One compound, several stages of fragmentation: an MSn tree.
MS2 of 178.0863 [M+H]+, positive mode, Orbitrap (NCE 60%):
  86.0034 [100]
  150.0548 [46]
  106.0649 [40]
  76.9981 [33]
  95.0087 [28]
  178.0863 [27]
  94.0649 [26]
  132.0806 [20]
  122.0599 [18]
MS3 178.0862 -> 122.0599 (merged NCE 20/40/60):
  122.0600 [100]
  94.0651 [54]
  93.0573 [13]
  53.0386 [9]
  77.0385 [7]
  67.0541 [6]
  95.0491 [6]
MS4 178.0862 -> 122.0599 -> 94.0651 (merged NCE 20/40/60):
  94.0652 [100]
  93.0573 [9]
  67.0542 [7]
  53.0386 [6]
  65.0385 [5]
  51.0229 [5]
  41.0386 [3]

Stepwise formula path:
C10H12NO2+ -(C3H4O)-> C7H8NO+ -(CO)-> C6H8N+
formula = C10H11NO2
smiles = O=C(O)c1ccnc2c1CCCC2
